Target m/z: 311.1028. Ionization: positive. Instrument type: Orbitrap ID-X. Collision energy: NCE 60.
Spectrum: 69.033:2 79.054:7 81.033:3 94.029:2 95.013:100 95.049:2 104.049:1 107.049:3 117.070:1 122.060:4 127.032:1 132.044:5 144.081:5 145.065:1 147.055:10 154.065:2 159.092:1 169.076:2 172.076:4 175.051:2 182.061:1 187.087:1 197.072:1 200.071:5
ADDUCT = [M+H]+
NEUTRAL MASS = 310.0954
PRECURSOR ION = C17H15N2O4+
FRAGMENTS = 200.071 C12H10NO2+, 172.076 C11H10NO+, 147.055 C8H7N2O+, 144.081 C10H10N+, 132.044 C8H6NO+, 95.013 C5H3O2+
FORMULA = C17H14N2O4
RDBE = 12
GROUPS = amide, benzene ring, furan
SMILES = c1(NC(=O)c2ccco2)cc(NC(=O)c2ccco2)ccc1C
